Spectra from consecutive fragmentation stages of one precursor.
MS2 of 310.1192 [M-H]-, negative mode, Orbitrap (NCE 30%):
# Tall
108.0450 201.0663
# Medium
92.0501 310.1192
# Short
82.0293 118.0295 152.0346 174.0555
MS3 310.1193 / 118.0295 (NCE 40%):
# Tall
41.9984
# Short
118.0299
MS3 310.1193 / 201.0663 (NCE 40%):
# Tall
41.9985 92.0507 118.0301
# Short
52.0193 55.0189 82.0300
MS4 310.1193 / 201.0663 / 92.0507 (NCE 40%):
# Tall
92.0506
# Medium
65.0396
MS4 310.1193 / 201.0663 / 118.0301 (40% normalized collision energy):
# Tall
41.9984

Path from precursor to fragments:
C17H16N3O3-, minus C10H12N2O2 gives C7H4NO-
C17H16N3O3-, minus C6H7NO gives C11H9N2O2-, minus C5H3NO2 gives C6H6N-
C17H16N3O3-, minus C6H7NO gives C11H9N2O2-, minus C4H5NO gives C7H4NO-
{"formula": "C17H17N3O3", "smiles": "Cn1c(C(=O)Nc2ccc(C(=O)NC3CC3)cc2)cccc1=O"}
